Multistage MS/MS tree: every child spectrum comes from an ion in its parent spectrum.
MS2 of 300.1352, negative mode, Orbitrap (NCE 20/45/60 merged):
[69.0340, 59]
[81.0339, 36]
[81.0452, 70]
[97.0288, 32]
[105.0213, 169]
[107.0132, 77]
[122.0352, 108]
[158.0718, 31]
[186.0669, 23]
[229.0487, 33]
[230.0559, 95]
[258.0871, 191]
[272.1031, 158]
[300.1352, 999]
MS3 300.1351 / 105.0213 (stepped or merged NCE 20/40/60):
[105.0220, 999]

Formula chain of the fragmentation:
C16H18N3O3-, minus C10H15N2O2 gives C6H3NO-
- which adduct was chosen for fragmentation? [M-H]-
- Formula: C16H19N3O3
- Canonical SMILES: Cc1cc(NC(=O)c2ccc3c(c2)OCCO3)n(C(C)C)n1
